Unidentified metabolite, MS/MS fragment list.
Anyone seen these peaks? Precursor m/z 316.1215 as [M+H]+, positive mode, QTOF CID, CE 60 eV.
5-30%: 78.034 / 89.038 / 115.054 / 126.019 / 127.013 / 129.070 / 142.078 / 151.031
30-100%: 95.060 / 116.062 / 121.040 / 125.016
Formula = C17H18ClN3O
Smiles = N1(C(=O)Nc2ccncc2)CCCCC1c1ccc(Cl)cc1
Name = 2-(4-chlorophenyl)-N-(pyridin-4-yl)piperidine-1-carboxamide
